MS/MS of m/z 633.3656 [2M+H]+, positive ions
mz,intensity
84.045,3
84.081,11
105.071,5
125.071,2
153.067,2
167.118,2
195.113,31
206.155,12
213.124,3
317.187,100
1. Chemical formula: C18H24N2O3
2. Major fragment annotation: 317.187 C18H25N2O3+, 206.155 C13H20NO+, 195.113 C10H15N2O2+
3. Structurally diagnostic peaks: 84.081 = tetrahydropyridinium (piperidine type)
4. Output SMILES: O=C1CCC(C(=O)N2CCC(OCCc3ccccc3)CC2)N1
5. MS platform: Bruker timsTOF Pro 2
6. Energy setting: 40 eV
7. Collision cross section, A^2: 246.4
